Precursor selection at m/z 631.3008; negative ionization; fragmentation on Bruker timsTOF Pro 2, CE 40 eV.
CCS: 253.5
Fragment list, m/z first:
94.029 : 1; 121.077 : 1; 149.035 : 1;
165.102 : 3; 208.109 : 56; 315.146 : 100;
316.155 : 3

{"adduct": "[2M-H]-", "formula": "C16H20N4O3", "smiles": "CC1Cc2c(nn(C)c2C(=O)NCc2ccc(O)nc2)C(C)O1"}
